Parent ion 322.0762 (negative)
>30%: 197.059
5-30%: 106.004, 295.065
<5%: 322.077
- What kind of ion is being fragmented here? [M-H]-
- Molecular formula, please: C18H14ClN3O
- Fragmentation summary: 295.065 C17H12ClN2O-; 197.059 C11H7N3O-; 106.004 C4N3O-
- Give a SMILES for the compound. N#Cc1nc(Cc2ccccc2)oc1NCc1ccccc1Cl
- Which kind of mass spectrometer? Orbitrap ID-X
- Which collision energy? NCE 15
